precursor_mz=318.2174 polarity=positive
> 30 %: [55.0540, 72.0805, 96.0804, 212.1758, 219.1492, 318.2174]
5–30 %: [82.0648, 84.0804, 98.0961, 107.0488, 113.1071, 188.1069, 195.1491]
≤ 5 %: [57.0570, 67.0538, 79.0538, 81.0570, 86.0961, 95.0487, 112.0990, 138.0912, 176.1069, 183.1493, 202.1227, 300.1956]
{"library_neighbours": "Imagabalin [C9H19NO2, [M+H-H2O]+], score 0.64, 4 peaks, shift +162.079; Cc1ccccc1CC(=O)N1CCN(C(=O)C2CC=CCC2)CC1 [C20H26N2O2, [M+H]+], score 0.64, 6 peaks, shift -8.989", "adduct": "[M+H]+", "formula": "C18H27N3O2", "precursor_ion": "C18H28N3O2+", "fragments": "219.1492 C13H19N2O+; 212.1758 C11H22N3O+; 188.1069 C12H14NO+; 113.1071 C6H13N2+; 107.0488 C7H7O+; 96.0804 C6H10N+; 72.0805 C4H10N+; 55.0540 C4H7+", "diagnostic_ions": "84.0804 = tetrahydropyridinium (piperidine type), 72.0805 = valine immonium", "groups": "amide, primary amine, secondary amine, benzene ring, piperidine", "smiles": "CC(C)C(N)C(=O)N1CCC2(CC1)CNCc1ccccc1O2", "instrument": "Orbitrap ID-X", "collision_energy": "stepped or merged NCE 20/30/60"}
